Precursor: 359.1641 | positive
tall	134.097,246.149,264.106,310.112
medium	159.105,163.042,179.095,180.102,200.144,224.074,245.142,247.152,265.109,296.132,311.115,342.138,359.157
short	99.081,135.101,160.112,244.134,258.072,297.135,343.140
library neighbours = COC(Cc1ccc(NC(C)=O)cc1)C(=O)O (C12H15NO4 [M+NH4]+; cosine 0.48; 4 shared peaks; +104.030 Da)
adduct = [M+NH4]+
candidate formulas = C16H23NO5S (+1.7 ppm), C9H18ClF2N9O (+3.5 ppm), C8H19F4N5O5 (-5.7 ppm); 53 CHNOPSFCl formulas within 10 ppm
formula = C16H23NO5S
precursor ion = C16H27N2O5S+
rdbe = 6
smiles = COC1(CS(=O)(=O)Nc2ccc(C(C)(C)C(=O)O)cc2)CCC1
instrument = Bruker timsTOF Pro 2
collision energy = 20 eV
ccs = 182.7
